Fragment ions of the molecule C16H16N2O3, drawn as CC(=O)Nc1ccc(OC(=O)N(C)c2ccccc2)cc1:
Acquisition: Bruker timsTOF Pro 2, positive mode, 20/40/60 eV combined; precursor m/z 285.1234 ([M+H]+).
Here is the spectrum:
[134.0604, 100],[106.0655, 62],[77.0388, 35],[132.0562, 30],[160.0510, 13],[285.1239, 9],[79.0545, 7],[205.1089, 4]
[119.0368, 3],[105.0451, 3],[117.0322, 2],[93.0337, 2]
